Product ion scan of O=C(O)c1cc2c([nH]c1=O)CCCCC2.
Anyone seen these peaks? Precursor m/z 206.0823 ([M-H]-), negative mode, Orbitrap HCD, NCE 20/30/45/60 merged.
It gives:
(41.9981,2) CNO-
(108.0452,9) C6H6NO-
(132.0452,6) C8H6NO-
(134.0609,8) C8H8NO-
(144.0453,4) C9H6NO-
(160.0765,14) C10H10NO-
(162.0921,84) C10H12NO-
(206.0814,100) C11H12NO3-
